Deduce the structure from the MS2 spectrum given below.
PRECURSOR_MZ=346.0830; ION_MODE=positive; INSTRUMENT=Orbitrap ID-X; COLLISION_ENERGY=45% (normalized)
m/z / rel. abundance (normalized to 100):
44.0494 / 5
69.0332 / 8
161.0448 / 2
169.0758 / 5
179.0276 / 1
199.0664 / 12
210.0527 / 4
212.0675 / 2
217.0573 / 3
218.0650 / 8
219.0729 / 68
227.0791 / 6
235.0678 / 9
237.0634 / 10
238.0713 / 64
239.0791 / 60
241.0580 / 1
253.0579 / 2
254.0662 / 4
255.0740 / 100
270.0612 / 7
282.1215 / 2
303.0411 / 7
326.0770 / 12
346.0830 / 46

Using [M+H]+, the arithmetic 346.0830 - 1.0073 gives 345.0757 Da for M.
48 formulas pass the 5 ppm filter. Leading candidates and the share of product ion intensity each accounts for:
C14H14F3N3O2S -0.5 ppm, 100%
C9H20N3O7PS -0.7 ppm, 97%
C15H18F2NO2PS -1.9 ppm, 98%
C11H21ClFN3O2S2 +2.7 ppm, 99%
C10H21FN3O3PS2 +3.3 ppm, 99%
Result: C14H14F3N3O2S (-0.5 ppm, RDBE 8). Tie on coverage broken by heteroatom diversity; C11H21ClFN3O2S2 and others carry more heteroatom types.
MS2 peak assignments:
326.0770 C14H14F2N3O2S+, loss of hydrogen fluoride (FH)
239.0791 C12H10F3N2+, loss of C2H5NO2S
237.0634 C12H8F3N2+, loss of C2H7NO2S
219.0729 C12H9F2N2+, loss of C2H6FNO2S
199.0664 C12H8FN2+, loss of C2H7F2NO2S
Product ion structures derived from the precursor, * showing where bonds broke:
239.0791 *c1ccc(Nc2cccc(C(F)(F)F)c2)nc1
237.0634 *c1ccc(Nc2cccc(C(F)(F)F)c2)nc1
Confirmed: CN(C)S(=O)(=O)c1ccc(Nc2cccc(C(F)(F)F)c2)nc1 (C14H14F3N3O2S).
